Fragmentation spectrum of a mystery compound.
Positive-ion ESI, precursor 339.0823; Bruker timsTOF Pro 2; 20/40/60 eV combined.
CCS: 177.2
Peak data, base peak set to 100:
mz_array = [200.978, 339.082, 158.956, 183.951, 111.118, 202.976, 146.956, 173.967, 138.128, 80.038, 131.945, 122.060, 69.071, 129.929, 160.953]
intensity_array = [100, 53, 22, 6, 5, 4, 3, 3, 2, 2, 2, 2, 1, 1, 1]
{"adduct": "[M+H]+", "formula": "C14H19BrN4O", "smiles": "CC1CC(C)CC(c2nc(Cn3cc(Br)cn3)no2)C1"}
